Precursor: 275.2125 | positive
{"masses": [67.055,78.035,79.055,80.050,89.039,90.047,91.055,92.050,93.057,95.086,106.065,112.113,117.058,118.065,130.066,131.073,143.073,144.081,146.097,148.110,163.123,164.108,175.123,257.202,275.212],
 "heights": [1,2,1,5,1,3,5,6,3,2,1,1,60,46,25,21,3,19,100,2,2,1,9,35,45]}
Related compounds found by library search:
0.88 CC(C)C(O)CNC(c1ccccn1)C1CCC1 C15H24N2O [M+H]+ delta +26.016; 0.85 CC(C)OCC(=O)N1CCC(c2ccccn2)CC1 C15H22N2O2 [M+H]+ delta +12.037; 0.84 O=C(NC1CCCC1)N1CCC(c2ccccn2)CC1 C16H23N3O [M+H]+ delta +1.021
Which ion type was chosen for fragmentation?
[M+H]+
Which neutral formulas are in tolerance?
C17H26N2O (+2.6 ppm), C16H31ClO (-4.1 ppm), C14H30N2OS (-9.7 ppm); 6 CHNOPSFCl formulas within 10 ppm
Identify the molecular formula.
C17H26N2O
Molecular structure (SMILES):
CC1CCCC1(O)CNC(c1ccccn1)C1CCC1
Instrument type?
Bruker timsTOF Pro 2
CE:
20/40/60 eV combined
CCS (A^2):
167.5
